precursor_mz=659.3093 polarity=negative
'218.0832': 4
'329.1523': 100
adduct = [2M-H]-
formula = C18H22N2O4
precursor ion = C36H43N4O8-
smiles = Cc1cccc(CC(CNC(=O)C2(C#N)CCOCC2)C(=O)O)c1
instrument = Bruker timsTOF Pro 2
collision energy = 20/40/60 eV combined
ccs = 254.2
